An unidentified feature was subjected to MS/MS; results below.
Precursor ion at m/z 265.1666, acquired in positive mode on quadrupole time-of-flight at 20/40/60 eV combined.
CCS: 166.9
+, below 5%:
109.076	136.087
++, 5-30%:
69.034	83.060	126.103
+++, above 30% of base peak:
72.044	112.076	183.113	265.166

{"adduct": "[M+H]+", "formula": "C13H20N4O2", "smiles": "Cc1cnn(CCNC(=O)C2CC(C)CC(=O)N2)c1", "name": "(2S,4S)-4-methyl-N-[2-(4-methyl-1H-pyrazol-1-yl)ethyl]-6-oxopiperidine-2-carboxamide"}
